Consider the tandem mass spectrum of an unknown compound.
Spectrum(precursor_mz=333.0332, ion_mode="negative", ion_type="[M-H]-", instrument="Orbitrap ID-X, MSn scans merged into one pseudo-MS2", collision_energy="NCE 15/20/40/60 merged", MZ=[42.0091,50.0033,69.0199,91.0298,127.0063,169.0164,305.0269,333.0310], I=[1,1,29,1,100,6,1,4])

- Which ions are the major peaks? 127.0063 C5H4ClN2-
- What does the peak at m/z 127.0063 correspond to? C5H4ClN2-
- The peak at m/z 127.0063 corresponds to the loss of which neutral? C8H6N4OS
- What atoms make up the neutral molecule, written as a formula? C13H11ClN6OS
- What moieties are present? amide, pyridine, thiophene, aryl chloride
- Compound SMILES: O=C(CC(c1ccsc1)n1cnnn1)Nc1ccc(Cl)cn1
